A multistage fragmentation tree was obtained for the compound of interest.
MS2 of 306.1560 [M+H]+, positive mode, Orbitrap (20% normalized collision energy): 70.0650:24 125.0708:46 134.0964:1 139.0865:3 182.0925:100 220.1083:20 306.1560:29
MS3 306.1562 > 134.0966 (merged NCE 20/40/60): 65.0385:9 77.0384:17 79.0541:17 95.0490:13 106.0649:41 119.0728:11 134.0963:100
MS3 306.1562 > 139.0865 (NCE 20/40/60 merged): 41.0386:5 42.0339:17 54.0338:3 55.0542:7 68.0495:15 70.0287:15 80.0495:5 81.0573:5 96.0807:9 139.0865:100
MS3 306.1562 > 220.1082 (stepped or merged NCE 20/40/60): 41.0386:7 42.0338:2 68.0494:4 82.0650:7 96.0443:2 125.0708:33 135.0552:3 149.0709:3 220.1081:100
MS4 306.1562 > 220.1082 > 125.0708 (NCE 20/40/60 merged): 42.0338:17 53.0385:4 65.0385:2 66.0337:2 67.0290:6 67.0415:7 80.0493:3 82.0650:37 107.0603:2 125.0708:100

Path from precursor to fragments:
C14H20N5O3+ -(C7H9N3O2)-> C7H11N2O+
C14H20N5O3+ -(C3H6N2O)-> C11H14N3O2+ -(C5H5NO)-> C6H9N2O+
formula: C14H19N5O3
smiles: Cc1cc(C)nc(OC2CCN(C(=O)N3CCNC3=O)C2)n1
